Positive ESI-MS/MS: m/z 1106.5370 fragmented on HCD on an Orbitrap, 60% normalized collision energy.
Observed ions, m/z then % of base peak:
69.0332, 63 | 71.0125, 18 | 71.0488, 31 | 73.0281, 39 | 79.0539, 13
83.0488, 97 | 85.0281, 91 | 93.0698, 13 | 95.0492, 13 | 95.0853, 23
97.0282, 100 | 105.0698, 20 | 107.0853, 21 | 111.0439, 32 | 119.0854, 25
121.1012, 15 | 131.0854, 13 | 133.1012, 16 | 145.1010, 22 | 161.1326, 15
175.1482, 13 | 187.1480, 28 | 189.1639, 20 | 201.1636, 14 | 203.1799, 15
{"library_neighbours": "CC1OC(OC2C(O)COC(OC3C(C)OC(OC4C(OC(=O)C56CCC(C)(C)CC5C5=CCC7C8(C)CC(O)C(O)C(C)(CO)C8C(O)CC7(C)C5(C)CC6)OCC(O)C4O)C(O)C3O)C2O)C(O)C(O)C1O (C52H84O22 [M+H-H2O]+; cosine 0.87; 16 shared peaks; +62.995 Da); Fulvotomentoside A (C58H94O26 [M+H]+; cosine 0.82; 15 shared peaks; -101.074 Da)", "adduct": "[M+NH4]+", "neutral_mass": "1088.5040", "formula": "C52H80O24", "rdbe": "13", "class": "Prenol lipids / Terpene glycosides", "np_class": "Terpenoids; Triterpenoids", "smiles": "CC1OC(OC2C(OC(=O)C34CCC(C)(C)CC3C3=CCC5C6(C)CC(O)C(OC7OC(C(=O)O)C(O)C(O)C7O)C(C)(C(=O)O)C6CCC5(C)C3(C)CC4)OCC(O)C2O)C(O)C(O)C1OC1OCC(O)C(O)C1O", "name": "3-GluA-28-Xyl(1-4)Rha(1-2)Ara Medicagenic acid (NMR)", "main_genus": "Medicago"}
